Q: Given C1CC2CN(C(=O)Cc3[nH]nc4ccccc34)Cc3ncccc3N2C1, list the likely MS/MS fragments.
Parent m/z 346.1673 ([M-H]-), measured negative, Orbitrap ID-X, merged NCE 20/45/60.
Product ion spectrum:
101.0395 58
117.0457 6
119.0502 2
131.0612 17
133.0767 3
147.0561 43
157.0403 100
346.1671 94
